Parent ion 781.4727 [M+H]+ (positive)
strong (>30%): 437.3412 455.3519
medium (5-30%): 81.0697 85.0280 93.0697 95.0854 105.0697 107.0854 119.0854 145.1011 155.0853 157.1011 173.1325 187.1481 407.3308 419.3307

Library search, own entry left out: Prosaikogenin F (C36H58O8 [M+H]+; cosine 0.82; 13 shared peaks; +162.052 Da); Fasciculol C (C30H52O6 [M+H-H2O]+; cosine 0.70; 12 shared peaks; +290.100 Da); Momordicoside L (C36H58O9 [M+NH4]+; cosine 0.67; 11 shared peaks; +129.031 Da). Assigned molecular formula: C42H68O13. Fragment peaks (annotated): 455.3519 C30H47O3+; 437.3412 C30H45O2+; 419.3307 C30H43O+; 407.3308 C29H43O+; 187.1481 C14H19+. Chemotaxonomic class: Lipids and lipid-like molecules / Prenol lipids. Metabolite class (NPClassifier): Terpenoids / Triterpenoids. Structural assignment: CC1OC(OC2CCC3(C)C(CCC4(C)C3C=CC3=C5CC(C)(C)CCC5(CO)C(O)CC34C)C2(C)CO)C(O)C(OC2OC(CO)C(O)C(O)C2O)C1O. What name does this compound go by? saikosaponin B. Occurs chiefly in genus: Bupleurum. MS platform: Orbitrap ID-X, MSn scans merged into one pseudo-MS2. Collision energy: NCE 15/20/40/60 merged.
